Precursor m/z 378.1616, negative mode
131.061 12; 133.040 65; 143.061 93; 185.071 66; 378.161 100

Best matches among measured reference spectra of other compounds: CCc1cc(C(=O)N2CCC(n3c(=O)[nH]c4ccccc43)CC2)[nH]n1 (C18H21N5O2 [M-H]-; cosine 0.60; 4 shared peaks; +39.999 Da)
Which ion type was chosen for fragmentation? [M-H]-
What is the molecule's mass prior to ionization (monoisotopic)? 379.1696
Which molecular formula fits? C22H22FN3O2
Parent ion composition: C22H21FN3O2-
Annotated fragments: 185.071 C11H9N2O-, 143.061 C9H7N2-, 133.040 C7H5N2O-, 131.061 C8H7N2-
Anyone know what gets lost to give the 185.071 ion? C11H12FNO
What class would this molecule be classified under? Carbonyl compounds
Known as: droperidol
Putative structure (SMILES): O=C(CCCN1CC=C(n2c(=O)[nH]c3ccccc32)CC1)c1ccc(F)cc1
Instrument: Orbitrap ID-X
CE: stepped or merged NCE 20/45/60
